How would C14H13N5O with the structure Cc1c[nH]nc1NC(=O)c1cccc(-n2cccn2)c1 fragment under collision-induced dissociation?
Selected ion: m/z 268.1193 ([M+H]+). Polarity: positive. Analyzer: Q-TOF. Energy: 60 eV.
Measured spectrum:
S [30-100%]	89.0387; 116.0500; 117.0467; 142.0530; 143.0607
M [5-30%]	75.0231; 90.0343; 102.0343; 106.0397; 115.0421; 115.0547
W [0-5%]	155.0606
CCS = 165.1
